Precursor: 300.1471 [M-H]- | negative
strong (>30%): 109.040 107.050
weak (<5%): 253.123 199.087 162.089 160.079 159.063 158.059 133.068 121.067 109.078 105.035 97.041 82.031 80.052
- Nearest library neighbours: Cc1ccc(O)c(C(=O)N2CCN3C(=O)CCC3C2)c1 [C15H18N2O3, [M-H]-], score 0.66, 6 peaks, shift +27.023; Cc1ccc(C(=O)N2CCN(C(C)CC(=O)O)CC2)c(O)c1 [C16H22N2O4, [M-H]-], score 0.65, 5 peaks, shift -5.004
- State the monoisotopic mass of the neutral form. 301.1539
- Which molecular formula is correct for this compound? C15H19N5O2
- Which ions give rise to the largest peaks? 133.068 C9H9O-, 121.067 C8H9O-, 109.040 C5H5N2O-, 107.050 C7H7O-, 105.035 C7H5O-
- SMILES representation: Cc1ccc2c(c1)CN(Cc1cn(CC(N)=O)nn1)CCO2
- Instrument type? Bruker timsTOF Pro 2
- Energy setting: 40 eV
- CCS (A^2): 172.2
